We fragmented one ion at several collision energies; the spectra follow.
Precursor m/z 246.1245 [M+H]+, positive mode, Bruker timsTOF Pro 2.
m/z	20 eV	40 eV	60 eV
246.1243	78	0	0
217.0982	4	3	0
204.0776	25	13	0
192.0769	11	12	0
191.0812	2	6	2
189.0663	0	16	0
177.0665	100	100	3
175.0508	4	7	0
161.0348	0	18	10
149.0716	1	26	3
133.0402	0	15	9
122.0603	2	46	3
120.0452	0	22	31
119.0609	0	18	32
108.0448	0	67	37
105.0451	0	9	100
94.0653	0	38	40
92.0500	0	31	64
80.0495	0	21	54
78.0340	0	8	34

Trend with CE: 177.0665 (C9H9N2O2+) dominant early, 105.0451 (C6H5N2+) dominant late.
{"formula": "C13H15N3O2", "smiles": "Cc1cc(C(=O)N2CCCC2)c2c(C)noc2n1"}
